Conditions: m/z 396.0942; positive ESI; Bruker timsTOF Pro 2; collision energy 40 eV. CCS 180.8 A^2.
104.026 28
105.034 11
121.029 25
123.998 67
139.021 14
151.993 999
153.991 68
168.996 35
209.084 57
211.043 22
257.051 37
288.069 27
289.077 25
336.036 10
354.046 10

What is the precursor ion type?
[M+H]+
Deduce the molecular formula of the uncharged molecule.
C18H21NO5S2
Major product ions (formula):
168.996 C7H5O3S+; 151.993 C7H4O2S+; 123.998 C6H4OS+
Loss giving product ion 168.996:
C11H17NO2S
2D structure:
CC(C)S(=O)(=O)c1ccc(C(=O)N(C)c2ccc(S(C)(=O)=O)cc2)cc1
Compound:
N-(4-methanesulfonylphenyl)-N-methyl-4-(propane-2-sulfonyl)benzamide
